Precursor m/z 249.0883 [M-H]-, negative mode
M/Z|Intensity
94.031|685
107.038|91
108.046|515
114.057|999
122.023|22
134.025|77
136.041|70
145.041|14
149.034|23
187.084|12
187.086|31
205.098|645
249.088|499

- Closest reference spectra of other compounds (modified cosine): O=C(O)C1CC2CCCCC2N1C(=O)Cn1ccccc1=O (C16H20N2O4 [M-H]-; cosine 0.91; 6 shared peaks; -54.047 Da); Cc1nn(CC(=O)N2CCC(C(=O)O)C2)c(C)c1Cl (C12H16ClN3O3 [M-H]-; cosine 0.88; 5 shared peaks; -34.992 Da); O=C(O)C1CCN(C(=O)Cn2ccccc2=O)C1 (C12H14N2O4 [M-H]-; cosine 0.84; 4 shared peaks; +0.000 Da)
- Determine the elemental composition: C12H14N2O4
- Annotated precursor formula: C12H13N2O4-
- Main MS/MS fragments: 205.098 C11H13N2O2-, 136.041 C7H6NO2-, 134.025 C7H4NO2-, 114.057 C5H8NO2-, 108.046 C6H6NO-, 107.038 C6H5NO-, 94.031 C5H4NO-
- Structural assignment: OC(=O)C1CCCN1C(=O)Cn1ccccc1=O
- Which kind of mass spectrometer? Bruker timsTOF Pro 2
- Collision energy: 20/40/60 eV combined
- CCS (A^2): 157.3
